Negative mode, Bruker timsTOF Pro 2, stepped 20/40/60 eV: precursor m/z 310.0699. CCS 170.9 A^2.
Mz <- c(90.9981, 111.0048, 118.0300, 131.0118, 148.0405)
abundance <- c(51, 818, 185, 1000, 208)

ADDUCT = [M-H]-
CANDIDATE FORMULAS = C10H18FN3O3S2 (-0.6 ppm), C15H12F3NO3 (+0.8 ppm), C12H19ClFNO3S (+4.4 ppm), C12H13N3O7 (+5.9 ppm), C7H17ClF3N5OS (-7.3 ppm); 59 CHNOPSFCl formulas within 10 ppm
FORMULA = C15H12F3NO3
GROUPS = amide, alcohol, methoxy, benzene ring, aryl fluoride
SMILES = COc1ccc(NC(=O)c2c(F)ccc(F)c2F)cc1CO
